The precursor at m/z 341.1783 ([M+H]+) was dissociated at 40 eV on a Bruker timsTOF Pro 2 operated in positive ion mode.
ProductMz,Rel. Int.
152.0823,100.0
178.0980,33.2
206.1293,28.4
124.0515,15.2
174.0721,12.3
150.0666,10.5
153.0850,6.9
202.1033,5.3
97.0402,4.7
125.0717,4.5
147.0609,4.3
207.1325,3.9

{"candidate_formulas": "C19H21FN4O (+3.2 ppm), C16H31ClFO2P (-7.1 ppm), C18H25FO5 (+7.1 ppm), C16H27F3O2S (+7.8 ppm), C18H29ClN2S (-8.7 ppm); 41 CHNOPSFCl formulas within 10 ppm", "formula": "C19H21FN4O", "fragments": "206.1293 C11H16N3O+, 202.1033 C13H13FN+, 178.0980 C9H12N3O+, 174.0721 C11H9FN+, 152.0823 C7H10N3O+, 150.0666 C7H8N3O+, 124.0515 C5H6N3O+, 97.0402 C4H5N2O+", "groups": "benzene ring; indole; piperidine; aryl fluoride", "smiles": "c1(=O)c(N2CCC(c3c[nH]c4cc(F)ccc34)CC2)nccn1CC"}
